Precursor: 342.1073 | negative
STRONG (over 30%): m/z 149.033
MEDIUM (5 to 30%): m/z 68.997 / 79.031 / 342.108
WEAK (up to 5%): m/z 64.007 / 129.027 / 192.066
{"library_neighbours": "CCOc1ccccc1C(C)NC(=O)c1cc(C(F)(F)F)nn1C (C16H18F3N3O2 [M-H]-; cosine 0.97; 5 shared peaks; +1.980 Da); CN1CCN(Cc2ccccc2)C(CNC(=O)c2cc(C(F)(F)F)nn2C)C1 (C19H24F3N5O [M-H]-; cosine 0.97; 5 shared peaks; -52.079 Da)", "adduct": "[M-H]-", "formula": "C15H16F3N3O3", "rdbe": "8", "groups": "amide; methoxy; benzene ring; pyrazole; trifluoromethyl", "smiles": "COc1ccc(CNC(=O)c2cc(C(F)(F)F)nn2C)c(OC)c1", "instrument": "Bruker timsTOF Pro 2", "collision_energy": "stepped 20/40/60 eV", "ccs": "180.6"}
